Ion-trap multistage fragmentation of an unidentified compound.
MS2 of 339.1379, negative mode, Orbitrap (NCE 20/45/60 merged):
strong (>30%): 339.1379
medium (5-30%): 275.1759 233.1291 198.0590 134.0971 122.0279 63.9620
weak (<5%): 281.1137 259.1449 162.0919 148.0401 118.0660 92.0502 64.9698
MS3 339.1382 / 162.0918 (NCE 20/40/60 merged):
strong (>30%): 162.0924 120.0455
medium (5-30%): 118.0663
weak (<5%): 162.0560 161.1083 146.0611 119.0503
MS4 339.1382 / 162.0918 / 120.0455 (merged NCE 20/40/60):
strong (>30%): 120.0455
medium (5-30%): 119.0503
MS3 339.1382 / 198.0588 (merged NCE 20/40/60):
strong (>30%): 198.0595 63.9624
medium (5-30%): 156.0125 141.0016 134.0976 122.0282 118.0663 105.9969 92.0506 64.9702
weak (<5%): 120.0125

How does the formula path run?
C16H23N2O4S-, minus C6H11NO3S gives C10H12NO-, minus C3H6 gives C7H6NO-
C16H23N2O4S-, minus C7H11NO2 gives C9H12NO2S-
Q: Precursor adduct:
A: [M-H]-
Q: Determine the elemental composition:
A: C16H24N2O4S
Q: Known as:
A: 4-(3-hydroxy-4-methylpiperidine-1-carbonyl)-N-(propan-2-yl)benzene-1-sulfonamide
Q: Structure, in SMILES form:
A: CC(C)NS(=O)(=O)c1ccc(C(=O)N2CCC(C)C(O)C2)cc1
